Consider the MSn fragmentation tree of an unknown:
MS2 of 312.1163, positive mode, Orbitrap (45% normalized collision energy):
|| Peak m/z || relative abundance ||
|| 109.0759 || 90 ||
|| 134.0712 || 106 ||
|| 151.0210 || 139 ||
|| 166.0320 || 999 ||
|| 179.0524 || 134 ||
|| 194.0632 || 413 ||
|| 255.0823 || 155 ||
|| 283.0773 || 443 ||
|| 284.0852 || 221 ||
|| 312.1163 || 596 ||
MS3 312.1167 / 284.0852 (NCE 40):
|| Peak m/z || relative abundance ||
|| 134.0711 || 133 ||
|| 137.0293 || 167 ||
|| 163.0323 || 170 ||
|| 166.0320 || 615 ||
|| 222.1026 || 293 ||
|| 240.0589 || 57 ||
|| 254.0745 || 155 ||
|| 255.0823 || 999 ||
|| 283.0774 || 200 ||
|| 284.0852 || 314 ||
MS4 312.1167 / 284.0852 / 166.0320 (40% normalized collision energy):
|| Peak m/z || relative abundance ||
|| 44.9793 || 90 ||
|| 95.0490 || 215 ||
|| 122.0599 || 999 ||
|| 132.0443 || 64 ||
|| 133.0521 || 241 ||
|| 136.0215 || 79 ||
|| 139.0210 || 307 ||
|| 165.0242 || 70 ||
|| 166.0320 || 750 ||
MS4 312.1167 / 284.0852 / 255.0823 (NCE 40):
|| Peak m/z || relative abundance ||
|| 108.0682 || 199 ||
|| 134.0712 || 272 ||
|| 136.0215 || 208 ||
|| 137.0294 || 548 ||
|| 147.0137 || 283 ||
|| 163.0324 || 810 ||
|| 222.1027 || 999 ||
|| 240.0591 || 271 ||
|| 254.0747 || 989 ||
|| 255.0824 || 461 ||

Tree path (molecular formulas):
C17H18N3OS+, minus C2H4 gives C15H14N3OS+, minus CHO gives C14H13N3S+
adduct: [M+H]+
formula: C17H17N3OS
smiles: c1(OCC)ccc(-c2csc(Nc3cc(C)ccn3)n2)cc1
